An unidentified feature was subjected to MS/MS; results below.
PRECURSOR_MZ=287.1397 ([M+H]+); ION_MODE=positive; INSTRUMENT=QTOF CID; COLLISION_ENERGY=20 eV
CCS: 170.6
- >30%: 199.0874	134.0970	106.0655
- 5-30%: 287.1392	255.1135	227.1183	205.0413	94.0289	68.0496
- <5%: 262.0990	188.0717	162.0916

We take [M+H]+, so the intact neutral weighs 287.1397 - 1.0073 = 286.1324 Da.
Exam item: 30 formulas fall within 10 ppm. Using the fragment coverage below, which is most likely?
C16H18N2O3 +2.4 ppm, 94%
C11H19ClN6O +5.4 ppm, 94%
C10H19N6O2P +6.0 ppm, 94%
C14H15FN6 -6.3 ppm, 83%
C9H15FN8O2 +7.8 ppm, 94%
Tied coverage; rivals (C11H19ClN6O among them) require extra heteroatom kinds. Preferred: C16H18N2O3, +2.4 ppm, RDBE 9.
Main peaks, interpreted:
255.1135 C15H15N2O2+, loss of methanol (CH4O)
199.0874 C12H11N2O+, loss of C4H8O2
134.0970 C9H12N+, loss of C7H7NO3
106.0655 C7H8N+, loss of C9H11NO3
68.0496 C4H6N+, loss of C12H13NO3
Structural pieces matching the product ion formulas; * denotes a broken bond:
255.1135 *C(=O)C(C)Cc1ccc(NC(=O)c2ccc[nH]2)cc1
199.0874 *Cc1ccc(NC(=O)c2ccc[nH]2)cc1
134.0970 *Nc1ccc(CC(*)C)cc1
106.0655 *Cc1ccc(N*)cc1
What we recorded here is methyl 2-methyl-3-[4-(1H-pyrrole-2-amido)phenyl]propanoate, with formula C16H18N2O3 and SMILES COC(=O)C(C)Cc1ccc(NC(=O)c2ccc[nH]2)cc1.
